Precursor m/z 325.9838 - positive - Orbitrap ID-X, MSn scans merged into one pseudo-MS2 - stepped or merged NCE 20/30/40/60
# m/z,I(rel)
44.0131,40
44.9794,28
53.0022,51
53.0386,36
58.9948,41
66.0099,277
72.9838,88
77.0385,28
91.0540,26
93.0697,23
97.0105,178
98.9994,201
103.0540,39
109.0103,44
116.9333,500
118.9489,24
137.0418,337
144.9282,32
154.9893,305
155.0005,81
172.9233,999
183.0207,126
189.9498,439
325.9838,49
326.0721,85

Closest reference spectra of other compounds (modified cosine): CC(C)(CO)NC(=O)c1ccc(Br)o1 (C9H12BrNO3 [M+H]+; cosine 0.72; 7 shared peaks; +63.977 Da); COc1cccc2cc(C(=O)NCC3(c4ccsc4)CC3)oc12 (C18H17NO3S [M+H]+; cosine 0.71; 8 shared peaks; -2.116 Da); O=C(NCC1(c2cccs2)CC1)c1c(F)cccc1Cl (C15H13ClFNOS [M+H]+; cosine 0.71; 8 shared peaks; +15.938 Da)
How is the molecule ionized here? [M+H]+
Determine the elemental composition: C13H12BrNO2S
Which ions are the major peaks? 189.9498 C5H5BrNO2+; 172.9233 C5H2BrO2+; 137.0418 C8H9S+; 116.9333 C3H2Br+; 66.0099 C4H2O+
Rings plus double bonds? 8
2D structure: O=C(NCC1(c2ccsc2)CC1)c1ccc(Br)o1
